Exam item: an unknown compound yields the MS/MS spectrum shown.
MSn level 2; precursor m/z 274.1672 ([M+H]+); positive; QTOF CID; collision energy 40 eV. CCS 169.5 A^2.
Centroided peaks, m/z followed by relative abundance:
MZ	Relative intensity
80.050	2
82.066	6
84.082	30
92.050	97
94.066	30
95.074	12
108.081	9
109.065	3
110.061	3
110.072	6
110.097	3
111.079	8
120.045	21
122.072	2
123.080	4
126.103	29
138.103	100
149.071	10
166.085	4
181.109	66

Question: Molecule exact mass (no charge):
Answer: 273.1590
Question: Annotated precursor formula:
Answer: C14H20N5O+
Question: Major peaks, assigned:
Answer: 181.109 C8H13N4O+, 138.103 C7H12N3+, 126.103 C6H12N3+, 94.066 C6H8N+, 92.050 C6H6N+
Question: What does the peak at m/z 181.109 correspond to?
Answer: C8H13N4O+
Question: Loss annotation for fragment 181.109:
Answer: C6H7N
Question: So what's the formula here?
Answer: C14H19N5O
Question: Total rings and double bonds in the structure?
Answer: 8
Question: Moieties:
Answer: amide; pyridine
Question: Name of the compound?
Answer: 6-methyl-N-{[4-methyl-5-(propan-2-yl)-4H-1,2,4-triazol-3-yl]methyl}pyridine-2-carboxamide
Question: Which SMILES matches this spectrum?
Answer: Cc1cccc(C(=O)NCc2nnc(C(C)C)n2C)n1
